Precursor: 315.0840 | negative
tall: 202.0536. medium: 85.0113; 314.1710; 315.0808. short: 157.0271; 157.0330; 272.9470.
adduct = [M-H]-
formula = C13H20N2O3S2
smiles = C1(S(C)(=O)=O)CCC(NC(=O)c2scnc2CC)CC1
instrument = Bruker timsTOF Pro 2
collision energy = 20 eV
ccs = 191.0
